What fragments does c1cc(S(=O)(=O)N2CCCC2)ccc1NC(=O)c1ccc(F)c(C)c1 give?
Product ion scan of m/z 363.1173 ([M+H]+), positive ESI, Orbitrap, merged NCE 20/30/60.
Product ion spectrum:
363.1170 : 0.13 = C18H20FN2O3S+;
292.0440 : 0.57 = C14H11FNO3S+;
228.0820 : 0.44 = C14H11FNO+;
185.0636 : 0.05;
137.0395 : 1.00 = C8H6FO+;
127.0552 : 0.04;
109.0446 : 0.08 = C7H6F+;
93.0332 : 0.05;
72.0805 : 0.15 = C4H10N+;
70.0649 : 0.33 = C4H8N+;
65.0383 : 0.30
